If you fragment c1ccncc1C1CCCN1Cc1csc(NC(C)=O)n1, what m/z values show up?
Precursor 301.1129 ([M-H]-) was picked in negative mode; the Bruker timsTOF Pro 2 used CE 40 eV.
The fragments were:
high (> 30 %): 83.025 | mid (5–30 %): 97.994 [C3H2N2S-] 113.018 [C4H5N2S-] 154.020 [C6H6N2OS-] | low (≤ 5 %): 74.992 111.002 [C4H3N2S-] 112.011 [C4H4N2S-] 155.026 155.030 [C6H7N2OS-] 301.111 [C15H17N4OS-]
CCS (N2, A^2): 175.2
